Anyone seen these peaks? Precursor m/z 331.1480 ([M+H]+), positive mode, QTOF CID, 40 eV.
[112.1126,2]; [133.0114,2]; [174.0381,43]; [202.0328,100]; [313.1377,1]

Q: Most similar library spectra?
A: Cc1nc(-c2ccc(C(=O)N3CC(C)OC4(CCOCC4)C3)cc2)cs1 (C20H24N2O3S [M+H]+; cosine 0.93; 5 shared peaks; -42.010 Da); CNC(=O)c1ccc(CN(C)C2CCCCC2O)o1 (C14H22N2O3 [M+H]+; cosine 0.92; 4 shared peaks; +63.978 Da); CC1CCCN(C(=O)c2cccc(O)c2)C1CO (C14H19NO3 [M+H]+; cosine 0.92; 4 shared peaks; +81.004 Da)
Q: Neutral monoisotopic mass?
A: 330.1402
Q: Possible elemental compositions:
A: C18H22N2O2S (+1.6 ppm), C15H26ClF3S (+3.5 ppm), C11H25ClFN4O2P (+5.9 ppm), C16H21F3N2S (+9.0 ppm); 57 CHNOPSFCl formulas within 10 ppm
Q: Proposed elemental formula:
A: C18H22N2O2S
Q: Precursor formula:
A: C18H23N2O2S+
Q: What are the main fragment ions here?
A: 202.0328 C11H8NOS+; 174.0381 C10H8NS+
Q: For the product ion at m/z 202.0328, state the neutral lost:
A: C7H15NO
Q: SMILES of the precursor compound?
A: Cc1nc(-c2ccc(C(=O)N3CCCCCC3CO)cc2)cs1
